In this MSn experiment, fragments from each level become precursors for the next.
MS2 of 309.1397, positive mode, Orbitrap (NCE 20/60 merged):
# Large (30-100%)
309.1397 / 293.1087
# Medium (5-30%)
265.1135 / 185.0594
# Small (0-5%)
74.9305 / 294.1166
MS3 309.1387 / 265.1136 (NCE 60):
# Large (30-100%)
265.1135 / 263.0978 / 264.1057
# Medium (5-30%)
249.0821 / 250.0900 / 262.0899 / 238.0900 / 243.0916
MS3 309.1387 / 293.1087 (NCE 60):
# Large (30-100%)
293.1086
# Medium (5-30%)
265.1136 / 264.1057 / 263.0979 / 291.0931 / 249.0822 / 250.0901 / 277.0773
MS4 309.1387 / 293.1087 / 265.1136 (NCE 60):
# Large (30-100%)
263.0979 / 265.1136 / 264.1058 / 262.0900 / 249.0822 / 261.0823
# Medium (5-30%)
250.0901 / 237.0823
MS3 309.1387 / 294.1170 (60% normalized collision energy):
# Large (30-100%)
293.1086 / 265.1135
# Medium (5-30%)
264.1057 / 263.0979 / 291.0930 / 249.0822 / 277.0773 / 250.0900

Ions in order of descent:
C19H18FN2O+, minus C2H4O gives C17H14FN2+
C19H18FN2O+, minus CH4 gives C18H14FN2O+, minus CO gives C17H14FN2+
C19H18FN2O+, minus CH3 gives C18H15FN2O+
adduct: [M+H]+
formula: C19H17FN2O
smiles: COc1cccc(N2CCc3c(C)nc4c(F)cccc4c32)c1
